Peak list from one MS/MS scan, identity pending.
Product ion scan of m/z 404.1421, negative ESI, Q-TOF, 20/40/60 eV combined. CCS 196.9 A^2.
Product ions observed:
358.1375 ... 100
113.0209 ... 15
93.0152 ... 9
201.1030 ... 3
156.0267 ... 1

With [M+HCOO]- as the ion type, we get M = 404.1421 - 44.9982 = 359.1439.
Taking C19H19F2N3O2 from the 70 candidates at 10 ppm (-1.8 ppm error, RDBE 11).
Annotated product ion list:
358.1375 C19H18F2N3O2-, loss of formic acid from the adduct (CH2O2)
113.0209 C6H3F2-, loss of C14H17N3O4
Possible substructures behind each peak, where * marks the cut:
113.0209 *c1ccc(F)cc1F
Best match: O=C(NCc1cccnc1)C1CCN(C(=O)c2ccc(F)cc2F)CC1 [C19H19F2N3O2]
